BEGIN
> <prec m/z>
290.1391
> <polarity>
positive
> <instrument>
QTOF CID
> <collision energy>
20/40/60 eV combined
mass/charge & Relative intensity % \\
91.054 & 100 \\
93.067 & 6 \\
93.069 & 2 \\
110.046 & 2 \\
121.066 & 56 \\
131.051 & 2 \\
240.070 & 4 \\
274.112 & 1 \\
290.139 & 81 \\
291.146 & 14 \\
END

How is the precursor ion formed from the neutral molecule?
[M+H-CH3OH]+
Possible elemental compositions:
C17H23NO5 (+1.3 ppm), C12H24ClF4N3 (-4.5 ppm), C14H27NO5S (-9.2 ppm); 28 CHNOPSFCl formulas within 10 ppm
What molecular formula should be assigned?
C17H23NO5
For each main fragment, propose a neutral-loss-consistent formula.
121.066 C8H9O+, 91.054 C7H7+
Which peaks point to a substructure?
91.054 = benzyl/tropylium
Rings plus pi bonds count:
7
Functional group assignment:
carboxylic acid; amide; methoxy; benzene ring; pyrrolidine
Proposed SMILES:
COCC1(C(=O)O)CCCN1C(=O)CCc1ccccc1OC
